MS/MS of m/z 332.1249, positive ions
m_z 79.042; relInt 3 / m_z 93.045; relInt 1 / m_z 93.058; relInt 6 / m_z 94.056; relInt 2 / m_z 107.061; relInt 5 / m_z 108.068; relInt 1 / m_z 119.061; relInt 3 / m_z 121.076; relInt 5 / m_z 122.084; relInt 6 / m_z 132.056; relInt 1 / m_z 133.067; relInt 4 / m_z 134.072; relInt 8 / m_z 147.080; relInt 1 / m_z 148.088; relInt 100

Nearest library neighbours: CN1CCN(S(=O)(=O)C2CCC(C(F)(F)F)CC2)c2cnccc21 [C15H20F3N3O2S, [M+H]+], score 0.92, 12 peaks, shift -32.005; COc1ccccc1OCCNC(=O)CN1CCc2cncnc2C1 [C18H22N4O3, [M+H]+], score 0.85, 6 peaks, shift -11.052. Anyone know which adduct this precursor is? [M+H]+. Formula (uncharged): C14H19F2N3O2S. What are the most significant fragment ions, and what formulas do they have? 134.072 C7H8N3+; 122.084 C7H10N2+; 107.061 C6H7N2+. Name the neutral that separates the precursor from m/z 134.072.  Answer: C7H12F2O2S. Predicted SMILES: CN1CCN(S(=O)(=O)CC2CCCC2(F)F)c2cnccc21. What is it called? 4-[(2,2-difluorocyclopentyl)methanesulfonyl]-1-methyl-1H,2H,3H,4H-pyrido[3,4-b]pyrazine. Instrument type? Bruker timsTOF Pro 2. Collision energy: 60 eV. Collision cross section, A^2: 168.3.
